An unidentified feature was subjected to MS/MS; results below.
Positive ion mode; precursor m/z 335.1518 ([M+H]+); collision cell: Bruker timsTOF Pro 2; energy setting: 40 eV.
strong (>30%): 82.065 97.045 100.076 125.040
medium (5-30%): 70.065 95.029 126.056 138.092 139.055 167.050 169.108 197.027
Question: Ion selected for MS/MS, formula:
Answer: C16H20FN4O3+
Question: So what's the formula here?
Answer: C16H19FN4O3
Question: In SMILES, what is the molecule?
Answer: O=C(CCOc1ccc(F)cc1)N1CCC(O)(Cn2ccnn2)C1
